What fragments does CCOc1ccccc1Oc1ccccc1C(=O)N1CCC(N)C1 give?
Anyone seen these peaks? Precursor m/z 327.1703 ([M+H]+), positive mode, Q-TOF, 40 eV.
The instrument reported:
m/z 213.0556 [100](C13H9O3+)  241.0864 [27](C15H13O3+)  185.0606 [12](C12H9O2+)  212.0476 [8]  157.0658 [2](C11H9O+)  129.0708 [2]
